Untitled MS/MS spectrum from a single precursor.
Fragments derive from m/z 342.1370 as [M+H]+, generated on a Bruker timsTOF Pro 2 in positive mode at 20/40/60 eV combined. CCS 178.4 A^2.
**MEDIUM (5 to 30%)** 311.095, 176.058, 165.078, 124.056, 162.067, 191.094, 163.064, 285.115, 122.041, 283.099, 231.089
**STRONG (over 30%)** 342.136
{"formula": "C17H16FN5O2", "smiles": "Cc1noc2ncnc(N(C)C3CCN(c4ccccc4F)C3=O)c12"}
